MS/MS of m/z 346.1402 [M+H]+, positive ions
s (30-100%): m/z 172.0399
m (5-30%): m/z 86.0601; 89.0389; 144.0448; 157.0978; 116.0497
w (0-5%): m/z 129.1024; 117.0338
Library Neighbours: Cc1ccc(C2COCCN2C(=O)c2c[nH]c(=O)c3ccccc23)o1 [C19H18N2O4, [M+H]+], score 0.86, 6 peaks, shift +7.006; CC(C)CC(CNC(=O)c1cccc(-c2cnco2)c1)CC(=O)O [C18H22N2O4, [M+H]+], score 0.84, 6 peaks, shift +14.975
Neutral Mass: 345.1325
Formula: C17H19N3O5
Fragments: 172.0399 C10H6NO2+; 157.0978 C7H13N2O2+; 144.0448 C9H6NO+; 129.1024 C6H13N2O+; 116.0497 C8H6N+; 89.0389 C7H5+; 86.0601 C4H8NO+
Smiles: CC(=O)NCCN(C(=O)c1ccc(-c2cnco2)cc1)C(C)C(=O)O
Name: 2-[N-(2-acetamidoethyl)-1-[4-(1,3-oxazol-5-yl)phenyl]formamido]propanoic acid
Instrument: Bruker timsTOF Pro 2
Collision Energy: 40 eV
Ccs: 183.3
